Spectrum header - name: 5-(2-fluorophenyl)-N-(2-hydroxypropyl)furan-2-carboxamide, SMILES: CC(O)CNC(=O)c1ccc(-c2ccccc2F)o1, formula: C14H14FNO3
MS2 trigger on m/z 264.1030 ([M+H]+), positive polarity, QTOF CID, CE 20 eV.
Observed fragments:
MAJOR, > 30 %:
189.0356 [C11H6FO2+]
MODERATE, 5–30 %:
246.0934 [C14H13FNO2+],264.1046 [C14H15FNO3+]
MINOR, ≤ 5 %:
133.0451 [C9H6F+]
